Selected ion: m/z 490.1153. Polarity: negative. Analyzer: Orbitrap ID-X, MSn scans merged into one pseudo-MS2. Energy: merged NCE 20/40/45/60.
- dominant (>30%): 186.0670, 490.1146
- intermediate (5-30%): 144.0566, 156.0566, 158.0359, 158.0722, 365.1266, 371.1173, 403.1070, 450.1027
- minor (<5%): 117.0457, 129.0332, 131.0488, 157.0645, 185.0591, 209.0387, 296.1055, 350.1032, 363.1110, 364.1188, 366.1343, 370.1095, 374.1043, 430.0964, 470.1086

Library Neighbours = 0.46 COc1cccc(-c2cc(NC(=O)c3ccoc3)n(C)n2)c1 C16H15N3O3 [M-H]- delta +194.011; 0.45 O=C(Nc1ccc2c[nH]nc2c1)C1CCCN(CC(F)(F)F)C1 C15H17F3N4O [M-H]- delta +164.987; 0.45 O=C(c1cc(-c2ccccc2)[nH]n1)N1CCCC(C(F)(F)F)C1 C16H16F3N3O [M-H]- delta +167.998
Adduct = [M-H]-
Candidate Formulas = C22H20F3N5O3S (-2.7 ppm), C16H19F2N7O9 (+2.7 ppm), C18H25N3O11S (+3.3 ppm); 200 CHNOPSFCl formulas within 5 ppm
Formula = C22H20F3N5O3S
Precursor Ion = C22H19F3N5O3S-
Fragments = 470.1086 C22H18F2N5O3S-, 450.1027 C22H17FN5O3S-
Class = Organoheterocyclic compounds > Quinolines and derivatives > Quinolones and derivatives
Groups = lactam; sulfone; aniline nitrogen; benzene ring; pyrimidine; trifluoromethyl
Smiles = CS(=O)(=O)c1cccc(CNc2nc(Nc3ccc4c(c3)CCC(=O)N4)ncc2C(F)(F)F)c1
